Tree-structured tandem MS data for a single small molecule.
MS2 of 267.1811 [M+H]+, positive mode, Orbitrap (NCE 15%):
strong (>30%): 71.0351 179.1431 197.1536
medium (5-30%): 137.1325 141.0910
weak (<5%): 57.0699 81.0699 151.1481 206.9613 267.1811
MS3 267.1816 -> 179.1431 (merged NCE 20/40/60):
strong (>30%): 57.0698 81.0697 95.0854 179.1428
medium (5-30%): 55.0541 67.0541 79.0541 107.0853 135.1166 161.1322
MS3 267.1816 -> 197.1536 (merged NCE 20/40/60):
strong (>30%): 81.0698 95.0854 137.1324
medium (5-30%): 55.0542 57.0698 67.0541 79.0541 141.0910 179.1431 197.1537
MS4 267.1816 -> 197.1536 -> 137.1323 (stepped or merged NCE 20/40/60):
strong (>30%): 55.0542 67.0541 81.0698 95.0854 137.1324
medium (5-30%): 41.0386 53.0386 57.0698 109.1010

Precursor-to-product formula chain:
C13H23N4O2+ -(CH4N4O)-> C12H19O+
C13H23N4O2+ -(CH2N4)-> C12H21O2+ -(C2H4O2)-> C10H17+
Formula	C13H22N4O2
Smiles	CC(C)(C)C1CCC(CC(=O)O)(n2cnnn2)CC1
